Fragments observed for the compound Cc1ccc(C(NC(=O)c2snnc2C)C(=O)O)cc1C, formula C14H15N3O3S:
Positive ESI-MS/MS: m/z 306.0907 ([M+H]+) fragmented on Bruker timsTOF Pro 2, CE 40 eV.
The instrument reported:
big peaks: 160.0773 [C10H10NO+]	101.0175 [C3H5N2S+]
mid-size peaks: 260.0863 [C13H14N3OS+]	144.0232 [C4H6N3OS+]	135.0812 [C9H11O+]	133.0659 [C9H9O+]	107.0864 [C8H11+]	105.0708 [C8H9+]
small peaks: 218.0880	163.0759 [C10H11O2+]	132.0812 [C9H10N+]	117.0707 [C9H9+]	91.0544 [C7H7+]
